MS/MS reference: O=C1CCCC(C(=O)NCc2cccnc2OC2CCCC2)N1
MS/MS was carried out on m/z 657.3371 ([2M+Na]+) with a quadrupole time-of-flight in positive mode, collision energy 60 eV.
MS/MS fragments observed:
340.1640 100 C17H23N3NaO3+
213.1595 9
213.1658 6
